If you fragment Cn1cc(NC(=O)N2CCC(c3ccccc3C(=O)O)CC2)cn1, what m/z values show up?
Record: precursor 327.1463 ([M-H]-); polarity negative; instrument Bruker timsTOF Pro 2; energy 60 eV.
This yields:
#1 77.0395: 60
#2 80.0515: 11
#3 81.0333: 19
#4 95.0250: 54
#5 96.0568: 6
#6 103.0559: 7
#7 107.0123: 100
#8 108.0203: 14
#9 115.0572: 5
#10 122.0359: 12
#11 131.0847: 10
#12 142.0657: 18
#13 153.0765: 4
#14 154.0649: 17
#15 156.0804: 5
#16 158.0972: 45
CCS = 173.5
